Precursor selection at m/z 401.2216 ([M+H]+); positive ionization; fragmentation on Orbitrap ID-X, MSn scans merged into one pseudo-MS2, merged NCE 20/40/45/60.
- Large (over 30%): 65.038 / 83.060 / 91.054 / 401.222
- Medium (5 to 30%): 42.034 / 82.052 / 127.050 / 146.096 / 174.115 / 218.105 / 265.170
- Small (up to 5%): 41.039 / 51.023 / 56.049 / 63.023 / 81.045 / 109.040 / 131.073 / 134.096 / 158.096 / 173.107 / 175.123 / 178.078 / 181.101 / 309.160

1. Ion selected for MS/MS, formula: C26H29N2O2+
2. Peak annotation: 265.170 C18H21N2+, 218.105 C12H14N2O2+, 174.115 C11H14N2+, 91.054 C7H7+, 42.034 C2H4N+
3. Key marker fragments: 91.054 = benzyl/tropylium
4. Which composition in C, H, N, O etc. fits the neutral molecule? C26H28N2O2
5. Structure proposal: O=C(OCc1ccccc1)C1CN(Cc2ccccc2)CCN1Cc1ccccc1
